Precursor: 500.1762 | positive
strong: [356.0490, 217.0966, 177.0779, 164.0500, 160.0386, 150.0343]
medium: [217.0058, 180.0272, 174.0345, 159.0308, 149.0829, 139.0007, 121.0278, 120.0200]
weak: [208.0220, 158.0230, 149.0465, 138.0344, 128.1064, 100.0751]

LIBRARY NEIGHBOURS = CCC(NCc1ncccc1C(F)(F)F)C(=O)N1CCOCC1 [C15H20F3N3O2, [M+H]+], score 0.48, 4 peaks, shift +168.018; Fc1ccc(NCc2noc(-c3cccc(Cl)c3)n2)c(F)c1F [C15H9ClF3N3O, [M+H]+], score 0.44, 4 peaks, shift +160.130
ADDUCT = [M+H]+
NEUTRAL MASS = 499.1690
FORMULA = C24H26FN5O4S
FRAGMENTS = 217.0058 C10H5N2O2S+, 128.1064 C7H14NO+, 121.0278 C7H5O2+, 100.0751 C5H10NO+
DIAGNOSTIC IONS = 100.0751 = methylene-morpholinium
CLASS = Anilides
SMILES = O=C(NCCCN1CCOCC1)c1ccc(OCc2nnc(C(=O)Nc3ccccc3F)s2)cc1
NAME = N-(2-FLUOROPHENYL)-5-[(4-{[3-(MORPHOLIN-4-YL)PROPYL]CARBAMOYL}PHENOXY)METHYL]-1,3,4-THIADIAZOLE-2-CARBOXAMIDE
INSTRUMENT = Orbitrap ID-X
COLLISION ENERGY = NCE 60
